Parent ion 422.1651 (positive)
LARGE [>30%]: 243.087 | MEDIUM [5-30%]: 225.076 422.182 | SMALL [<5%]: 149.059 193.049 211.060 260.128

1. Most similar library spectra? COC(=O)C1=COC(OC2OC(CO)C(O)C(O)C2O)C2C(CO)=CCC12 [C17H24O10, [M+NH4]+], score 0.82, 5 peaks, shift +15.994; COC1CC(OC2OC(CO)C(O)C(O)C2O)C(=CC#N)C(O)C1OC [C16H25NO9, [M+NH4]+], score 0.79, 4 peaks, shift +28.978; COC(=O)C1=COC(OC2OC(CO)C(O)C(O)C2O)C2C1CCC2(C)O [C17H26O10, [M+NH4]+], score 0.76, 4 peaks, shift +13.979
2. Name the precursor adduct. [M+NH4]+
3. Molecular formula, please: C17H24O11
4. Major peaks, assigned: 243.087 C11H15O6+; 225.076 C11H13O5+
5. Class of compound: Lipids and lipid-like molecules > Prenol lipids > Terpene glycosides
6. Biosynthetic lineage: Terpenoids; Monoterpenoids
7. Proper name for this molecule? 11-Methylforsythide
8. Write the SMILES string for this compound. COC(=O)C1=COC(OC2OC(CO)C(O)C(O)C2O)C2C(C(=O)O)CCC12
9. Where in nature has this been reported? Forsythia europaea
10. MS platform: Orbitrap ID-X
11. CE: NCE 15
